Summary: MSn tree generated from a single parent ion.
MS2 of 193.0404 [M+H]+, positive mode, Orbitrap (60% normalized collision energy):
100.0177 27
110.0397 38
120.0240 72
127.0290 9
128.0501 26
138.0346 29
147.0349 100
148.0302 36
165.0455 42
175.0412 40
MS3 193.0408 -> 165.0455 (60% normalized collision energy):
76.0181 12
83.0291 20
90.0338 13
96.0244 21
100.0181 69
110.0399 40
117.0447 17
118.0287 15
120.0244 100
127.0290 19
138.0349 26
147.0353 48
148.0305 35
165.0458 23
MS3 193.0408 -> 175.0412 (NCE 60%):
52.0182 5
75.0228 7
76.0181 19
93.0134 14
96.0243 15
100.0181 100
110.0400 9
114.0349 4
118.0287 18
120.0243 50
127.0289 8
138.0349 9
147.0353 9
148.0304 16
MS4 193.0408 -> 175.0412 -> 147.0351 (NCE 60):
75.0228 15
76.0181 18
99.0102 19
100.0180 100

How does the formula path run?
C9H6FN2O2+ -(CO)-> C8H6FN2O+
1. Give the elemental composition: C9H5FN2O2
2. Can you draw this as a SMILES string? n1ccnc2c(C(=O)O)cc(F)cc12
